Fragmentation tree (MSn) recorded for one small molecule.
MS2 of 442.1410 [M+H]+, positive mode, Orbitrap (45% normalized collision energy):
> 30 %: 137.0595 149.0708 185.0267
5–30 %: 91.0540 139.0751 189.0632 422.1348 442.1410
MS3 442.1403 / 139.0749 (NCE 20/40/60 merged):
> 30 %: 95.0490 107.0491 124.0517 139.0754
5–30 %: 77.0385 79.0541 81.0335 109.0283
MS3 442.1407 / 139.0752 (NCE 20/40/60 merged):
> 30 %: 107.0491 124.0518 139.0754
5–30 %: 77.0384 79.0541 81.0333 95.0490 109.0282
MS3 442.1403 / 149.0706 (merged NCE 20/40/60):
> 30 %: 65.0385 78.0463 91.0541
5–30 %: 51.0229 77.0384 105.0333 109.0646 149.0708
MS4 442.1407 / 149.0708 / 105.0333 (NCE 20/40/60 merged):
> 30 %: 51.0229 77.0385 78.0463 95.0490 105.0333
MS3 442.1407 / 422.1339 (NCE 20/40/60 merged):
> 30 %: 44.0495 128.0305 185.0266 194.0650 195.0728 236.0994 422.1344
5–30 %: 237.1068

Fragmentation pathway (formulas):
C20H23F3N3O3S+, minus FH gives C20H22F2N3O3S+
1. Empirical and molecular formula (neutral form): C20H22F3N3O3S
2. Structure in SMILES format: COc1ccc(S(=O)(=O)N2CC3CN(c4ccc(C(F)(F)F)cn4)CC3C2)cc1C
